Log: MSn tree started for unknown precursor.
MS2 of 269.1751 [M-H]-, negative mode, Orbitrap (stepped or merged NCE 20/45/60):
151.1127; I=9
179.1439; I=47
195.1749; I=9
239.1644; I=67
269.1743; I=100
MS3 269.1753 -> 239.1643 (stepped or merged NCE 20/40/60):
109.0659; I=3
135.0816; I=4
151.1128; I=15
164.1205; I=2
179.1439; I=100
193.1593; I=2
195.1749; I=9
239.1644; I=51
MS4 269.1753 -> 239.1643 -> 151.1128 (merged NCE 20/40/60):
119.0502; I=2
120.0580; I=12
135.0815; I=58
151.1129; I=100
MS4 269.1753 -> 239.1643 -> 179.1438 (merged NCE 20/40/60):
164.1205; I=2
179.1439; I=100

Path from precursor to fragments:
C15H25O4- -(CH2O)-> C14H23O3- -(C4H8O2)-> C10H15O-
C15H25O4- -(CH2O)-> C14H23O3- -(C2H4O2)-> C12H19O-
{"formula": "C15H26O4", "smiles": "C1CC(C)C(C(=O)O)C2(O)C1C(C)(C)CC2(C)CO"}
